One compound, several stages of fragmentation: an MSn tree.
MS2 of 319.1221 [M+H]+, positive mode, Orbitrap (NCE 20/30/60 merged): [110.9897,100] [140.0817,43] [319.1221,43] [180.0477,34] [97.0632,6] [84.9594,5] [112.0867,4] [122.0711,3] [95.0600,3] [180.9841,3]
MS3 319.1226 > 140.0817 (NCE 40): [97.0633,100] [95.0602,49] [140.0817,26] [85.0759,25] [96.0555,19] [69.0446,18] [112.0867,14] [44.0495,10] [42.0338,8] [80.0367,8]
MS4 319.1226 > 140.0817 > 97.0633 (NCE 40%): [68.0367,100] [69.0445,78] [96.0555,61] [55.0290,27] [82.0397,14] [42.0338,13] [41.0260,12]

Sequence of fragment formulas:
C15H19N4O2S+ -(C9H9NOS)-> C6H10N3O+ -(C2H3O)-> C4H7N3+
formula	C15H18N4O2S
smiles	n1c(OC2CCN(C(=O)c3cccs3)C2)cncc1N(C)C
